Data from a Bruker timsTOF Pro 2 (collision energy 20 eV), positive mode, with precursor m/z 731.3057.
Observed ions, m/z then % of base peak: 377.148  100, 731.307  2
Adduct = [2M+Na]+
Formula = C20H22N2O4
